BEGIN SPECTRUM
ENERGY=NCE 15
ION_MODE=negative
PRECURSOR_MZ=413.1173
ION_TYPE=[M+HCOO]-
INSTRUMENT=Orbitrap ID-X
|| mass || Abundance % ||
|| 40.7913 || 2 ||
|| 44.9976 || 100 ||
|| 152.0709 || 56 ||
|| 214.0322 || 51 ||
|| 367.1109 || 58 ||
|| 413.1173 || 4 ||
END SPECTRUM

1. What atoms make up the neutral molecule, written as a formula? C20H20N2O3S
2. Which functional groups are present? methoxy, urea, benzene ring, thiophene
3. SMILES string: COc1cc(NC(=O)NCc2ccccc2-c2ccsc2)cc(OC)c1
